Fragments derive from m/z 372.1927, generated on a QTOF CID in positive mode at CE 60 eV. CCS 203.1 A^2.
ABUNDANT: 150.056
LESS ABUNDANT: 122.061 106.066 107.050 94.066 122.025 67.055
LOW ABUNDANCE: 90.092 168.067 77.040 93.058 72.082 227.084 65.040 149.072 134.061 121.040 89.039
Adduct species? [M+H]+. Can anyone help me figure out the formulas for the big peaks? 150.056 C8H8NO2+; 122.061 C7H8NO+; 106.066 C7H8N+. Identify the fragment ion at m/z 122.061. C7H8NO+. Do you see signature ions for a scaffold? 77.040 = phenyl. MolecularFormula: C20H25N3O4. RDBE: 10. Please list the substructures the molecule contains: amide; alcohol; benzene ring. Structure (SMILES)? c1(C2CCC2)nc(C(=O)Nc2ccc(CC(=O)NC(CC)CO)cc2)co1.
